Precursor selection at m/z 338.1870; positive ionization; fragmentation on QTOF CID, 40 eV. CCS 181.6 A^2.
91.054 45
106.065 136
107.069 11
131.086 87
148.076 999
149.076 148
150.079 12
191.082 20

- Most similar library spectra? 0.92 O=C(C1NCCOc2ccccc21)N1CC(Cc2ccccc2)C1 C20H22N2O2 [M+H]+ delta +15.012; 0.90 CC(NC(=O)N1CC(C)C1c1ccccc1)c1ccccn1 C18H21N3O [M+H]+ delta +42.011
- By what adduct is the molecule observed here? [M+H]+
- Possible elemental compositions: C20H23N3O2 (+2.1 ppm), C10H24FN9OS (-3.4 ppm), C17H27N3O2S (-7.9 ppm), C17H24F5N (-9.4 ppm); 30 CHNOPSFCl formulas within 10 ppm
- From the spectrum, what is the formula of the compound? C20H23N3O2
- Which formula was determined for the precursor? C20H24N3O2+
- What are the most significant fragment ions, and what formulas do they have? 148.076 C9H10NO+, 131.086 C10H11+, 106.065 C7H8N+, 91.054 C7H7+
- Which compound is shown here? N-[(3-acetamidophenyl)methyl]-3-methyl-2-phenylazetidine-1-carboxamide
- Translate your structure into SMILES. c1cc(CNC(=O)N2CC(C)C2c2ccccc2)cc(NC(C)=O)c1
